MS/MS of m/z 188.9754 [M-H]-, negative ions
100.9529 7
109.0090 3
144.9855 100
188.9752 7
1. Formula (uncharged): C7H4ClFO3
2. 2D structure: c1(O)c(F)cc(C(=O)O)cc1Cl
3. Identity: 3-chloro-5-fluoro-4-hydroxybenzoic acid
4. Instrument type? Orbitrap ID-X
5. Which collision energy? NCE 30%
